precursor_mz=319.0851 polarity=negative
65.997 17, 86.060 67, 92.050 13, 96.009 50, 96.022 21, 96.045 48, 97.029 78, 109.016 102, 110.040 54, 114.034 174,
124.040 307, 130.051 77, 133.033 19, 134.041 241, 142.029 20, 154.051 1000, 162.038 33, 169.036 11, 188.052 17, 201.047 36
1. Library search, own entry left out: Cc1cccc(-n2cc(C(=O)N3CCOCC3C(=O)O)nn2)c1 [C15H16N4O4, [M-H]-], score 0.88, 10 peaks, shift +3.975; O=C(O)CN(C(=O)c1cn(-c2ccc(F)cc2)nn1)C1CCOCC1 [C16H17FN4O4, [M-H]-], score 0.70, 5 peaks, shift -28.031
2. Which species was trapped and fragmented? [M-H]-
3. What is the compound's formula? C14H13FN4O4
4. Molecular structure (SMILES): O=C(O)C1COCCN1C(=O)c1cn(-c2ccc(F)cc2)nn1
5. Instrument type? Bruker timsTOF Pro 2
6. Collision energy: 60 eV
7. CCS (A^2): 173.1
